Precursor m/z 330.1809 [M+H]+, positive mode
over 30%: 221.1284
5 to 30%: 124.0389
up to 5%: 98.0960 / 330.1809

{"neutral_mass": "329.1739", "candidate_formulas": "C18H23N3O3 (-1.0 ppm), C13H24ClN7O (+1.6 ppm), C10H25ClFN7O2 (-1.8 ppm), C11H29ClN5O2P (-3.4 ppm); 17 CHNOPSFCl formulas within 5 ppm", "formula": "C18H23N3O3", "rdbe": "9", "groups": "amide, pyridine, piperidine", "smiles": "Cc1cc(OCC2CCCN(C(=O)c3c(C)noc3C)C2)ccn1", "instrument": "Orbitrap ID-X", "collision_energy": "NCE 20%"}
